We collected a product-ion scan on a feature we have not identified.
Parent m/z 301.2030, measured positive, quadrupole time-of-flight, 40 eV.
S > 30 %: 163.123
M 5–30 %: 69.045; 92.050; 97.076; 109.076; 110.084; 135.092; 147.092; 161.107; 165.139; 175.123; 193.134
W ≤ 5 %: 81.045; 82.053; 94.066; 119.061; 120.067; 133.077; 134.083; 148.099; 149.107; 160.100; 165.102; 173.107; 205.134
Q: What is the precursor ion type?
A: [M+H]+
Q: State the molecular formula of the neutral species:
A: C17H24N4O
Q: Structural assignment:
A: CCn1ccnc1C(NCc1cccnc1)C1CCOCC1
